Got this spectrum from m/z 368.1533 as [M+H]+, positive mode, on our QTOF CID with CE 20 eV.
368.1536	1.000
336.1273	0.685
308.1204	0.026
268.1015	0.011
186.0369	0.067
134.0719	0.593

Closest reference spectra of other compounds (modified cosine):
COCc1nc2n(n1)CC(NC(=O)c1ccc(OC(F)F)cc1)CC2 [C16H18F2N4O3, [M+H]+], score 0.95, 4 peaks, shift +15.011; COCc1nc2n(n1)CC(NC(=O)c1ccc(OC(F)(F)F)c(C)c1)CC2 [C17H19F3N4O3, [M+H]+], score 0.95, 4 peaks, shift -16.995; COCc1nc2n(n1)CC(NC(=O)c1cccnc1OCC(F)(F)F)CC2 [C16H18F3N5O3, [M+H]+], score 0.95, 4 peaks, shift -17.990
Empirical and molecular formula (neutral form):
C16H19F2N5O3
Suggested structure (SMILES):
COCc1nc2n(n1)CC(NC(=O)c1ccc(OCC(F)F)nc1)CC2
